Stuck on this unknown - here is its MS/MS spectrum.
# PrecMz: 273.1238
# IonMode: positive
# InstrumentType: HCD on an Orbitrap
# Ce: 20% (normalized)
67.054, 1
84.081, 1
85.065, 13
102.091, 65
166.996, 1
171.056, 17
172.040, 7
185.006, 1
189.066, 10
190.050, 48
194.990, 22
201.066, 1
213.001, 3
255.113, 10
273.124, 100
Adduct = [M+H]+
Neutral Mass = 272.1161
Precursor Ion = C15H17N2O3+
Fragments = 255.113 C15H15N2O2+; 189.066 C10H9N2O2+; 171.056 C10H7N2O+; 102.091 C5H12NO+; 85.065 C5H9O+
Neutral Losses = H2O (water) to 255.113
Formula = C15H16N2O3
Rdbe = 9
Groups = amide, benzene ring, pyridine
Smiles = O=C(NCC1CCCO1)c1c[nH]c2ccccc2c1=O
